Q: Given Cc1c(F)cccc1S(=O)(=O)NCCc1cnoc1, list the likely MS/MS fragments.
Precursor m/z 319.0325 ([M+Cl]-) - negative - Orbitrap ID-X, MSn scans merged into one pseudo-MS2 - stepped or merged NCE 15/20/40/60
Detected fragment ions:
strong (>30%): 188.0187 [C7H7FNO2S-]
medium (5-30%): 124.0569 78.9733 [HNO2S-] 283.0560 [C12H12FN2O3S-] 255.0606 [C11H12FN2O2S-] 77.9655 [NO2S-] 79.9811 [H2NO2S-] 61.9705 [NOS-]
